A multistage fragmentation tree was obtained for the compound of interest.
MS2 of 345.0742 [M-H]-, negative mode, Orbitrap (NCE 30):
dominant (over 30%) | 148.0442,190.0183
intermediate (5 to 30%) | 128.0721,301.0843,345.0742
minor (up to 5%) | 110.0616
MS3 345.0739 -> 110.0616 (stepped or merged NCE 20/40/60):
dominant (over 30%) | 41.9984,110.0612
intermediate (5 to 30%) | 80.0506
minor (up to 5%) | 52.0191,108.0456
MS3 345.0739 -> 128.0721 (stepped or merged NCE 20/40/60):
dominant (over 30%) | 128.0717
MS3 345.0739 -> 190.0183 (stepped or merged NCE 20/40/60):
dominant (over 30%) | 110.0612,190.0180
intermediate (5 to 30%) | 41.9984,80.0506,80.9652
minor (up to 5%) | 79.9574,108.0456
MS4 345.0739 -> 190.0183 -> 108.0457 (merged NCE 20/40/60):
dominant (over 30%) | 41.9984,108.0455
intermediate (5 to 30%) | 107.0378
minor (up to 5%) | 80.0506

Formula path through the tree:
C11H16F3N2O5S- -(C5H8F3NO4S)-> C6H8NO-
C11H16F3N2O5S- -(C5H6F3NO3S)-> C6H10NO2-
C11H16F3N2O5S- -(C5H8F3NO)-> C6H8NO4S- -(H2O3S)-> C6H6NO-
1. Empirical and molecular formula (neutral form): C11H17F3N2O5S
2. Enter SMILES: C1C(C(=O)O)CCCN1S(=O)(=O)N1CCC(O)(C(F)(F)F)C1
